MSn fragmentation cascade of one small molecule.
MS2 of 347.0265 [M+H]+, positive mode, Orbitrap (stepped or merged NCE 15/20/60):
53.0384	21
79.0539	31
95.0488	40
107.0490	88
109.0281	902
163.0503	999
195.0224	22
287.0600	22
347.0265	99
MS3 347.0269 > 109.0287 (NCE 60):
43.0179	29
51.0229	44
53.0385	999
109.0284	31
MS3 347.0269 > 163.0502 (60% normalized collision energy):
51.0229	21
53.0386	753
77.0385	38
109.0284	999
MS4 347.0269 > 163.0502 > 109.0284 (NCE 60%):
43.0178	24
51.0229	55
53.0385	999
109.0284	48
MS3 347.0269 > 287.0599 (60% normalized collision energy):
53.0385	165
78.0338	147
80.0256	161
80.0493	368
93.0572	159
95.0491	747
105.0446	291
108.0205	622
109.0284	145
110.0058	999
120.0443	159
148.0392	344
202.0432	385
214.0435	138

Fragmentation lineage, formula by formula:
C14H11N4O3S2+ -(C6H4N2OS2)-> C8H7N2O2+ -(C2H2N2)-> C6H5O2+
C14H11N4O3S2+ -(COS)-> C13H11N4O2S+
1. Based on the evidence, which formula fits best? C14H10N4O3S2
2. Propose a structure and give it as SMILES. Cc1ccc(-c2nnc(CSc3nnc(-c4cccs4)o3)o2)o1
